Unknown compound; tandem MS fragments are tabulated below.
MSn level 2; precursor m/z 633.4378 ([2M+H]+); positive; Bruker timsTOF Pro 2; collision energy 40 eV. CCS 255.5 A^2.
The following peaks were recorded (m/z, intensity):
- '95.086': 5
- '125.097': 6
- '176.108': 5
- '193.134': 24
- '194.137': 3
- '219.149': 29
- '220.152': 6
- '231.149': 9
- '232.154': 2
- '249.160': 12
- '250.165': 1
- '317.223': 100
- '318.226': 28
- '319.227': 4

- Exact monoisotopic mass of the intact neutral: 316.2151
- What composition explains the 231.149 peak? C14H19N2O+
- So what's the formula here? C19H28N2O2
- What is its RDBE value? 7
- Functional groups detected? amide; secondary amine; benzene ring
- Propose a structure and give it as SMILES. CCCNC(=O)c1cccc(CNC2CCOC3(CCC3)C2)c1
- Library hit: 3-[({5-oxaspiro[3.5]nonan-8-yl}amino)methyl]-N-propylbenzamide
